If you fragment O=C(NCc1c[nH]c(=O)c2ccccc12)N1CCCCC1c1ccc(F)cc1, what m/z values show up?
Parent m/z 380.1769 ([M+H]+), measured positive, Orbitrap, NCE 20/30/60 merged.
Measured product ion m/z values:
82.0651 [6%] [C5H8N+], 109.0448 [19%] [C7H6F+], 130.0651 [9%] [C9H8N+], 131.0492 [6%], 135.0605 [12%] [C9H8F+], 140.0495 [6%] [C10H6N+], 146.0601 [86%] [C9H8NO+], 157.0760 [6%] [C10H9N2+], 158.0600 [63%] [C10H8NO+], 178.1029 [16%] [C11H13FN+], 180.1185 [45%] [C11H15FN+], 183.0555 [8%] [C11H7N2O+], 201.0659 [100%] [C11H9N2O2+], 206.0978 [24%] [C12H13FNO+], 235.1246 [12%] [C13H16FN2O+], 380.1773 [29%] [C22H23FN3O2+]
